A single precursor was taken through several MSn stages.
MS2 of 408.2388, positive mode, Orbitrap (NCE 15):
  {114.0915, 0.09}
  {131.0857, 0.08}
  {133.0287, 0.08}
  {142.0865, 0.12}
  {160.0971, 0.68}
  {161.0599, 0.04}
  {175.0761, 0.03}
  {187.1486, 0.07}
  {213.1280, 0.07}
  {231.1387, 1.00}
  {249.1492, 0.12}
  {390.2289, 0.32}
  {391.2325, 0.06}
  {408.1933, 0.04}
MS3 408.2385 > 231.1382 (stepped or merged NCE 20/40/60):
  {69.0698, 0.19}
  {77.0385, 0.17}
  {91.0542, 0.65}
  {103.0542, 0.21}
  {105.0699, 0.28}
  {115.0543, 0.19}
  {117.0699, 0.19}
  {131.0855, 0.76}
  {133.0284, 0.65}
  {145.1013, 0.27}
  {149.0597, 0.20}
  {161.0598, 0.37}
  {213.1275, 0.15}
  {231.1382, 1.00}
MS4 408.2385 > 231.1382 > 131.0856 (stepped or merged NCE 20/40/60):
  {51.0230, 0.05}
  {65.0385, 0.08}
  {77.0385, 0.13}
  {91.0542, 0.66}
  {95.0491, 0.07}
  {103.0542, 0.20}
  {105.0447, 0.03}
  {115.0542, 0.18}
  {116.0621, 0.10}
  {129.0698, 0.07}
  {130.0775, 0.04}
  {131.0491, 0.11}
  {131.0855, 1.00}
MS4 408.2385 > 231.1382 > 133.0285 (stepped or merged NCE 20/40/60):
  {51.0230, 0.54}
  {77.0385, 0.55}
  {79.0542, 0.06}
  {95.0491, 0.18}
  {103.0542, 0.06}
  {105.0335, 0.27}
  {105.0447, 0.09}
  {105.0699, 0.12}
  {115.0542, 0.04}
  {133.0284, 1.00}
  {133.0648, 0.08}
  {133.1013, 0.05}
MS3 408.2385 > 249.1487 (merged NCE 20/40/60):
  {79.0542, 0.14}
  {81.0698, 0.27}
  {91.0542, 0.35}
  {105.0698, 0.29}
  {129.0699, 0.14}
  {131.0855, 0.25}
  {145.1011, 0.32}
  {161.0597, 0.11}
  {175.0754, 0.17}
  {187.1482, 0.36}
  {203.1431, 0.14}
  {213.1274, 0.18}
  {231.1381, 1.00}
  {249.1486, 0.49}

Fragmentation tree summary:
C22H34NO6+ -(C7H15NO4)-> C15H19O2+ -(C5H8O2)-> C10H11+
C22H34NO6+ -(C7H15NO4)-> C15H19O2+ -(C7H14)-> C8H5O2+
C22H34NO6+ -(C7H13NO3)-> C15H21O3+
ADDUCT: [M+H]+
FORMULA: C22H33NO6
CLASS: Organoheterocyclic compounds / Naphthofurans
NP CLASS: Terpenoids; Sesquiterpenoids
SMILES: CC(=O)NC(C(=O)OC1CCC(C)(C)C2CC=C3C(=O)OCC3(O)C12C)C(C)C
NAME: Berkedrimane B
